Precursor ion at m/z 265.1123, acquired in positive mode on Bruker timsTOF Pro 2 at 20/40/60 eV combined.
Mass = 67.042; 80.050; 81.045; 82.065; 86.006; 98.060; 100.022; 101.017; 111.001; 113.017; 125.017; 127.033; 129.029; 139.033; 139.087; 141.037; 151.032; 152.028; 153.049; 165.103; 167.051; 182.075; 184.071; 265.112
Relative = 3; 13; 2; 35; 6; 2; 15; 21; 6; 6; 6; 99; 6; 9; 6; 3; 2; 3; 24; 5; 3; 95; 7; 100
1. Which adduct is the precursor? [M+H]+
2. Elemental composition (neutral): C12H16N4OS
3. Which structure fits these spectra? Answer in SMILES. Cc1cc(CN2CCN(c3nccs3)CC2)no1
